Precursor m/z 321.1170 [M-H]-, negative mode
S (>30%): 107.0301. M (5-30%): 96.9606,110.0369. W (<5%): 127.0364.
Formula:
C15H16F2N4O2
Precursor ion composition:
C15H15F2N4O2-
Best-matching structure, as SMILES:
Cc1n[nH]c(C2OCCC2NC(=O)c2cc(C)c(F)cc2F)n1
Instrument:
Bruker timsTOF Pro 2
Which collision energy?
60 eV
Collision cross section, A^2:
178.2
